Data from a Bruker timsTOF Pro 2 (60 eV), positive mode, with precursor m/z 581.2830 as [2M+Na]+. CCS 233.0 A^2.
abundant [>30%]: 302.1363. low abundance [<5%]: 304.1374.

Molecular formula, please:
C15H21NO4
Composition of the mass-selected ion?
C30H42N2NaO8+
What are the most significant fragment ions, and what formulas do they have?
302.1363 C15H21NNaO4+
